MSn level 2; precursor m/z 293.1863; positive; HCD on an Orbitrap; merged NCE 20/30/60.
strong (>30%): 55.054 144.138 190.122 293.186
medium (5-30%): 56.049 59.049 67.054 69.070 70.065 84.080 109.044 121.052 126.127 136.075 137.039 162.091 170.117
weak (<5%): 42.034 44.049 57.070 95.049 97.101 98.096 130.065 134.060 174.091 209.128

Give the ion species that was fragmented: [M+H]+
Formula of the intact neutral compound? C16H24N2O3
Which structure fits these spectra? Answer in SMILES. CCC1(CO)CCN(C(=O)Nc2cccc(OC)c2)CC1
